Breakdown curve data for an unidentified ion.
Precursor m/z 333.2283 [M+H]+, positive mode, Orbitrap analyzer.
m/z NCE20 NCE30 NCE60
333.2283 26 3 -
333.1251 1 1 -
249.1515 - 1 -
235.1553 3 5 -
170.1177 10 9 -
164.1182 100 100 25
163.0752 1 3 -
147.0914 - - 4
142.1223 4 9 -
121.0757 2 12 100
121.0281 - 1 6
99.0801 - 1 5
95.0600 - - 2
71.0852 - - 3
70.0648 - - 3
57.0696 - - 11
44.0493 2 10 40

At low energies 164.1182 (C9H14N3+) dominates the spectrum; 121.0757 (C7H9N2+) does so at high energies.
Formula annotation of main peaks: 164.1182 C9H14N3+, 121.0757 C7H9N2+, 57.0696 C4H9+, 44.0493 C2H6N+. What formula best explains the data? C18H28N4O2. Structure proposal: CC(NC(=O)CC(C)(C)C)C(=O)N1CCN(c2ccccn2)CC1. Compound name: 3,3-DIMETHYL-N-{1-OXO-1-[4-(PYRIDIN-2-YL)PIPERAZIN-1-YL]PROPAN-2-YL}BUTANAMIDE.
